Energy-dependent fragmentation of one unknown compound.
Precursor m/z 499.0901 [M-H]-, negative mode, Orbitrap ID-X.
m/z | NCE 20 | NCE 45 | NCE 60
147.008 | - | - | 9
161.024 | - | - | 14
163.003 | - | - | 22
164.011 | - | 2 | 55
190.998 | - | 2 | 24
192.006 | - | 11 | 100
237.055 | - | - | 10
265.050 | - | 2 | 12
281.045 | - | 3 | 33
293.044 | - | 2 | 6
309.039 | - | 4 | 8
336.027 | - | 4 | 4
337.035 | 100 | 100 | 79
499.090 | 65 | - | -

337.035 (C18H9O7-) is most intense at low collision energy but is overtaken by 192.006 (C9H4O5-) at high collision energy.
{"formula": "C24H20O12", "class": "Phenylpropanoids and polyketides > Coumarins and derivatives", "smiles": "O=c1ccc2ccc(Oc3cc4cc(O)c(OC5OC(CO)C(O)C(O)C5O)cc4oc3=O)cc2o1", "name": "demethyldaphnoretin-7-O-glucoside"}
